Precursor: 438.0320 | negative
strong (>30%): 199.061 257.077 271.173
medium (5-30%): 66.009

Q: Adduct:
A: [M-H]-
Q: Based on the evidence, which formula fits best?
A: C18H14BrN7O2
Q: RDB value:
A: 15
Q: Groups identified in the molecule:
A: methoxy; aniline nitrogen; benzene ring; aryl bromide
Q: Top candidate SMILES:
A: COc1ccccc1Nc1nc2nonc2nc1NN=Cc1ccc(Br)cc1
Q: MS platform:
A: Orbitrap ID-X
Q: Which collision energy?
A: NCE 30
